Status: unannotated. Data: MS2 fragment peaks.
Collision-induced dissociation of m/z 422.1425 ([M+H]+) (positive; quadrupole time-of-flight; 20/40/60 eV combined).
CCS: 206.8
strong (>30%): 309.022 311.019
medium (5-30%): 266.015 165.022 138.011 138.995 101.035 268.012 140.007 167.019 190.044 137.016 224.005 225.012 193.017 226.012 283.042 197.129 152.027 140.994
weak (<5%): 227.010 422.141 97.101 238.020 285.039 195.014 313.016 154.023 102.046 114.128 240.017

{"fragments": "309.022 C12H10ClN4O2S+; 266.015 C11H9ClN3OS+; 224.005 C9H7ClN3S+; 190.044 C9H8N3S+; 101.035 C3H5N2O2+", "formula": "C19H24ClN5O2S", "smiles": "CC1CCCCC1NC(=O)NC(=O)CSc1nnc(-c2ccccc2Cl)n1C", "name": "3-(2-{[5-(2-chlorophenyl)-4-methyl-4H-1,2,4-triazol-3-yl]sulfanyl}acetyl)-1-(2-methylcyclohexyl)urea"}
